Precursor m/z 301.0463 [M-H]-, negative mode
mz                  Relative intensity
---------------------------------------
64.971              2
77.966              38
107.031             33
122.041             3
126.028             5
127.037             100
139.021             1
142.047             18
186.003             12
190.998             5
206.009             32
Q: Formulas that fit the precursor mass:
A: C12H12F2N2O3S (-0.3 ppm), C12H10ClF3N4 (-3.4 ppm), C12H15ClF4S (+5.5 ppm); 68 CHNOPSFCl formulas within 10 ppm
Q: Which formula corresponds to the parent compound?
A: C12H12F2N2O3S
Q: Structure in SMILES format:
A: Cc1cc(CNS(=O)(=O)c2cc(F)c(C)cc2F)on1
Q: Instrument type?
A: Bruker timsTOF Pro 2
Q: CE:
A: 40 eV
Q: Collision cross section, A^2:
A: 164.1
